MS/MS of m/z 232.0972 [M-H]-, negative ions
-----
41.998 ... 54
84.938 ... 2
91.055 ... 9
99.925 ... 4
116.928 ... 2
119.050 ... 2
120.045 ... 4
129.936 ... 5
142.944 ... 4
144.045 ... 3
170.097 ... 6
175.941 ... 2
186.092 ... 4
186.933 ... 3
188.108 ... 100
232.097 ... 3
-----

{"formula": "C13H15NO3", "fragments": "188.108 C12H14NO-, 91.055 C7H7-, 41.998 CNO-", "diagnostic_ions": "41.998 = cyanate", "class": "Carboxylic acids and derivatives", "np_class": "Alkaloids > Pseudoalkaloids", "smiles": "c1cccc2c1C(=O)N(C(C(=O)O)C(C)C)C2", "name": "(2R)-3-methyl-2-(1-oxo-2,3-dihydro-1H-isoindol-2-yl)butanoic acid", "reported_from": "Hericium erinaceus", "instrument": "Orbitrap ID-X", "collision_energy": "NCE 30%"}
